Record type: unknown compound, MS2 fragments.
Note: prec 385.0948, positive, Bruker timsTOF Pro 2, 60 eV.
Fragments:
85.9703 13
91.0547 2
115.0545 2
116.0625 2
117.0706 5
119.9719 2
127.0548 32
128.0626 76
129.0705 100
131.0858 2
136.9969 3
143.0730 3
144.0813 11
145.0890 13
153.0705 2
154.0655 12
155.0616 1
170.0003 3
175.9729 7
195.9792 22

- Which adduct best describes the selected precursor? [M+H]+
- Anyone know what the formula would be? C16H15F3N4O2S
- Deduced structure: O=C(Nc1nnc(C(F)(F)F)s1)N1CCOC2(CCc3ccccc32)C1
